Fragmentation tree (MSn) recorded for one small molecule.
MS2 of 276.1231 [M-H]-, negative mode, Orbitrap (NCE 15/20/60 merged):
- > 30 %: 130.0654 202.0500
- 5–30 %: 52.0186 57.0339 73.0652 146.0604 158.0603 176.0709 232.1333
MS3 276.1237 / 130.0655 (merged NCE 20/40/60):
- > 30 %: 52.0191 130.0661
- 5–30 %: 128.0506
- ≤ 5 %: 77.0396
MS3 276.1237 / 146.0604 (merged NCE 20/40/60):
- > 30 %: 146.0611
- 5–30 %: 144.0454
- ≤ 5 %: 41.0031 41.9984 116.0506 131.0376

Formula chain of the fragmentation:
C15H18NO4-, minus C6H10O4 gives C9H8N-
C15H18NO4-, minus C6H10O3 gives C9H8NO-
FORMULA: C15H19NO4
SMILES: CC(C)(C)OC(=O)NC1(C(=O)O)CCc2ccccc21
